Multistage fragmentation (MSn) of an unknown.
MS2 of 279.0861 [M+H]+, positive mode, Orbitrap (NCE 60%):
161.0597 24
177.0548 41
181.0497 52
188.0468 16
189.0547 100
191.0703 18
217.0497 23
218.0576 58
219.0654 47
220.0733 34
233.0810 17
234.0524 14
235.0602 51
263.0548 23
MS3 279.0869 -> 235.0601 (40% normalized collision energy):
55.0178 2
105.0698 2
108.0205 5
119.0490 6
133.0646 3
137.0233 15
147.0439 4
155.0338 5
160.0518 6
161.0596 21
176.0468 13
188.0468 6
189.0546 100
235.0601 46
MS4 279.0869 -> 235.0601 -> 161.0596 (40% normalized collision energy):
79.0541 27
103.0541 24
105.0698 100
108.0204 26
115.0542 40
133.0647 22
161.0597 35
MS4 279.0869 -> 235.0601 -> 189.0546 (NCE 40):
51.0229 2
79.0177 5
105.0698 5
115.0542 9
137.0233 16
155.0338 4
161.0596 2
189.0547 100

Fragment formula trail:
C14H15O6+ -(C2H4O)-> C12H11O5+ -(C2H2O3)-> C10H9O2+
C14H15O6+ -(C2H4O)-> C12H11O5+ -(CH2O2)-> C11H9O3+
{"formula": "C14H14O6", "smiles": "COc1cc(OC)c2c(=O)cc(CCC(=O)O)oc2c1"}
